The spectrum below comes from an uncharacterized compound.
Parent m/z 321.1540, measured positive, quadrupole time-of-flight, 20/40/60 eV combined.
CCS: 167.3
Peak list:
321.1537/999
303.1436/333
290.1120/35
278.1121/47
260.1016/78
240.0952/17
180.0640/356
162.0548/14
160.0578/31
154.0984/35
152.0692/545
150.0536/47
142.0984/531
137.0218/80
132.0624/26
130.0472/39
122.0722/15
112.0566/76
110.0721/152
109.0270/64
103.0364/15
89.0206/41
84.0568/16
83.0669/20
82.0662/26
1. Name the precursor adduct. [M+H]+
2. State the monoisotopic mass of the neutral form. 320.1460
3. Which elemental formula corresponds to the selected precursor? C13H20F3N4O2+
4. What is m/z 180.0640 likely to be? C7H9F3NO+
5. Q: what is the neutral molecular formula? C13H19F3N4O2
6. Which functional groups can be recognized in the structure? amide; methoxy; tertiary amine; pyrrolidine; pyrazole; trifluoromethyl
7. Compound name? (3S,4S)-N-[1-(2-methoxyethyl)-1H-pyrazol-3-yl]-1-methyl-4-(trifluoromethyl)pyrrolidine-3-carboxamide
8. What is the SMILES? COCCn1ccc(NC(=O)C2CN(C)CC2C(F)(F)F)n1
